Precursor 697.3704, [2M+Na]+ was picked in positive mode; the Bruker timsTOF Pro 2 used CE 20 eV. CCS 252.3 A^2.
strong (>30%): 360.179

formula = C19H23N5O
precursor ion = C38H46N10NaO2+
